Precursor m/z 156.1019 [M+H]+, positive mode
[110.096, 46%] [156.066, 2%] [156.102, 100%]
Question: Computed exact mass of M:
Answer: 155.0946
Question: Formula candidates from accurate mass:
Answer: C8H13NO2 (0.0 ppm)
Question: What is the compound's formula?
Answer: C8H13NO2
Question: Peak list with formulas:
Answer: 110.096 C7H12N+
Question: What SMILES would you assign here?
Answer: O=C(O)C12CCCN1CCC2
Question: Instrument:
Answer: Orbitrap ID-X
Question: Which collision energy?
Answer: 20% (normalized)
